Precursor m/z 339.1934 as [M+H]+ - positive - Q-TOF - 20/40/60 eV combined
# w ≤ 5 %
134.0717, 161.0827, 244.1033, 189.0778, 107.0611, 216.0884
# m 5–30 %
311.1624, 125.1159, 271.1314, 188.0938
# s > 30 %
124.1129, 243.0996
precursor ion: C18H23N6O+
neutral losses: C2H4 (ethylene) to 311.1624
formula: C18H22N6O
rdbe: 11
name: 5-(1-cyclopentylazetidin-2-yl)-3-{5,7-dimethylpyrazolo[1,5-a]pyrimidin-3-yl}-1,2,4-oxadiazole
smiles: Cc1cc(C)n2ncc(-c3noc(C4CCN4C4CCCC4)n3)c2n1
